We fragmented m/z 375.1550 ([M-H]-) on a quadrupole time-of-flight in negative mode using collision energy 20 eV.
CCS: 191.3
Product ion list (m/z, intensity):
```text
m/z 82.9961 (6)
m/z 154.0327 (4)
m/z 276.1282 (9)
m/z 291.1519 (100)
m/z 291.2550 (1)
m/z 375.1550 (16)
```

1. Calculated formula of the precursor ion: C20H24FN2O2S-
2. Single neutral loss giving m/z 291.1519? C4H4S
3. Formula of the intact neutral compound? C20H25FN2O2S
4. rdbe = 9
5. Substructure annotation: amide; benzene ring; thiophene; aryl fluoride
6. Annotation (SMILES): CN(CC(=O)NC(CC(C)(C)C)c1ccc(F)cc1)C(=O)c1cccs1
